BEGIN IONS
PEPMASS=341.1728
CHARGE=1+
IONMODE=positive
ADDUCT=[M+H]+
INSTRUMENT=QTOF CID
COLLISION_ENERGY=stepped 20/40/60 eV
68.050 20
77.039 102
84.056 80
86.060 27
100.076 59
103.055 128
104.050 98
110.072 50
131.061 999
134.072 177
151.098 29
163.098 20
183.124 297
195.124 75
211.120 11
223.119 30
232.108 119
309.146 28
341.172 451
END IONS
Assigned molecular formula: C17H20N6O2
Predicted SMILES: c1ccc2cnn(CC(=O)N3CC(OC)CC3c3nc(C)n[nH]3)c2c1
